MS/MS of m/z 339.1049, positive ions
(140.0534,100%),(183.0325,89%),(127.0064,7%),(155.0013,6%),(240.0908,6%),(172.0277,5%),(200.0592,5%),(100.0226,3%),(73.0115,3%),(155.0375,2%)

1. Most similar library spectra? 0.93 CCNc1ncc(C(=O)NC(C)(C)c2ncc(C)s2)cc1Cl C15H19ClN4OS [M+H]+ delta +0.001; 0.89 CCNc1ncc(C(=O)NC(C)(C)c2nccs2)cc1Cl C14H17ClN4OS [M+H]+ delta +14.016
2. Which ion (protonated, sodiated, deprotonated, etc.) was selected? [M+H]+
3. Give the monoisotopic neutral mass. 338.0968
4. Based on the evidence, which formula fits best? C15H19ClN4OS
5. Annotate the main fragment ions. 183.0325 C8H8ClN2O+; 140.0534 C7H10NS+; 127.0064 C5H4ClN2+
6. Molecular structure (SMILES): CCNc1ncc(C(=O)NC(C)(C)c2nc(C)cs2)cc1Cl
7. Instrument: Bruker timsTOF Pro 2
8. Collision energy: 40 eV
9. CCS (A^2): 185.2
